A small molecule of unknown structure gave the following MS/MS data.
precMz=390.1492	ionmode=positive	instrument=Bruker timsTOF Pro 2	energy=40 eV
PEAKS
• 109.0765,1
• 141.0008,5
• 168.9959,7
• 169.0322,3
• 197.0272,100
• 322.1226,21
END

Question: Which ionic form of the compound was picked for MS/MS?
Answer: [M+H]+
Question: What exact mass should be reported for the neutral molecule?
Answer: 389.1409
Question: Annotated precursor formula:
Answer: C19H24N3O4S+
Question: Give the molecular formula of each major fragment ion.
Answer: 322.1226 C15H20N3O3S+, 197.0272 C9H9O3S+, 168.9959 C7H5O3S+
Question: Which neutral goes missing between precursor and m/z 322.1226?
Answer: C4H4O
Question: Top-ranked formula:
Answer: C19H23N3O4S
Question: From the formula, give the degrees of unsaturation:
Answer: 10
Question: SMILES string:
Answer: CCS(=O)(=O)c1cccc(C(=O)N2CCCC(c3noc(C4CC4)n3)C2)c1
Question: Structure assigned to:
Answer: 3-(5-cyclopropyl-1,2,4-oxadiazol-3-yl)-1-[3-(ethanesulfonyl)benzoyl]piperidine
